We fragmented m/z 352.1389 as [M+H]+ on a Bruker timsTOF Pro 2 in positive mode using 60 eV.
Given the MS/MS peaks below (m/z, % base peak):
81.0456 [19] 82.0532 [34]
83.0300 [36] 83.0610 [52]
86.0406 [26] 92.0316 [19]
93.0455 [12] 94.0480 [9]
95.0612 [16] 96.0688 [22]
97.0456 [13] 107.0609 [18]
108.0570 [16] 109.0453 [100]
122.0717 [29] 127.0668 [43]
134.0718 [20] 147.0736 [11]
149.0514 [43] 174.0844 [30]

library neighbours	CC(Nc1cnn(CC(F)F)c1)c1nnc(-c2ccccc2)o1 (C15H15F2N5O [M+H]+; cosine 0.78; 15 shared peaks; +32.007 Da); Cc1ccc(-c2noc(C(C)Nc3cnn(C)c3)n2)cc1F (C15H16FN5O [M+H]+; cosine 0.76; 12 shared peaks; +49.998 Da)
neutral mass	351.1307
formula	C16H16F3N5O
fragments	149.0514 C8H6FN2+; 122.0717 C6H8N3+; 109.0453 C7H6F+; 83.0610 C4H7N2+; 82.0532 C4H6N2+
groups	benzene ring; pyrazole; aryl fluoride
name	1-(2,2-difluoroethyl)-N-{1-[3-(3-fluoro-4-methylphenyl)-1,2,4-oxadiazol-5-yl]ethyl}-1H-pyrazol-4-amine
smiles	Cc1ccc(-c2noc(C(C)Nc3cnn(CC(F)F)c3)n2)cc1F
